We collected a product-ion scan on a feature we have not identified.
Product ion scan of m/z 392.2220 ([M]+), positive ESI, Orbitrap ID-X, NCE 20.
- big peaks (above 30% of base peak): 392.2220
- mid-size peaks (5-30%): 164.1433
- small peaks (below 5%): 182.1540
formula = C25H30NO3+
groups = ester; alcohol; quaternary ammonium; benzene ring; piperidine; pyrrolidine
smiles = O=C(OC1CC2CCC(C1)[N+]21CCCC1)C(O)(c1ccccc1)c1ccccc1
name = Trospium
